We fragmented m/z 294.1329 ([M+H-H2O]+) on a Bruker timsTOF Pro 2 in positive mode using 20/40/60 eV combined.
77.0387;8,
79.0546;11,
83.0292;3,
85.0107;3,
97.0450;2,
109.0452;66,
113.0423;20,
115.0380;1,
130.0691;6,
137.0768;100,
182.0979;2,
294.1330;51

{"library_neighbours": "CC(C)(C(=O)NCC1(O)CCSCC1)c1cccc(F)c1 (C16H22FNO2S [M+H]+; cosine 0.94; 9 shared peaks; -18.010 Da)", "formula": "C16H22FNO2S", "fragments": "137.0768 C9H10F+, 113.0423 C6H9S+, 109.0452 C7H6F+", "diagnostic_ions": "109.0452 = fluorobenzyl; 77.0387 = phenyl", "smiles": "CC(C)(C(=O)NCC1(O)CCSCC1)c1ccc(F)cc1"}
